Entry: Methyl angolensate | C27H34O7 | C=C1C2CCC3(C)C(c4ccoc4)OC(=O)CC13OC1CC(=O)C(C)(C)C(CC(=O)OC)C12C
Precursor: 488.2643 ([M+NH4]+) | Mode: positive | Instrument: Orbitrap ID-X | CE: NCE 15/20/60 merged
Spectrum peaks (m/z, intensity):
- big peaks (>30%): 439.2122 [C26H31O6+] / 471.2384 [C27H35O7+] / 411.2174 [C25H31O5+] / 95.0489 [C6H7O+] / 81.0332 [C5H5O+] / 453.2278 [C27H33O6+]
- mid-size peaks (5-30%): 67.0540 [C5H7+] / 377.1970 [C21H29O6+] / 425.2331 [C26H33O5+] / 427.2487 [C26H35O5+] / 133.1011 [C10H13+] / 105.0696 [C8H9+]
